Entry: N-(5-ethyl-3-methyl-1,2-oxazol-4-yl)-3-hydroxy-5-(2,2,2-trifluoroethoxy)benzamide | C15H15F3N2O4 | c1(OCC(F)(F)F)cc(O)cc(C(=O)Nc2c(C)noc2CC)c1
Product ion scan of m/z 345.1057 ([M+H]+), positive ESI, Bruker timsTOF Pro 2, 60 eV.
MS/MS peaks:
No.|Mass|rel. int.
1|99.0243|100
2|108.0208|90
3|163.0374|17
4|191.0324|17
5|127.0193|15
6|95.0298|15
7|80.0259|15
8|115.0357|14
9|143.0309|10
10|81.0339|8
11|83.0103|8
12|83.0294|8
13|123.0241|6
14|219.0273|5
15|171.0261|5
16|93.0337|4
17|111.0243|3
CCS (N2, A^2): 185.8
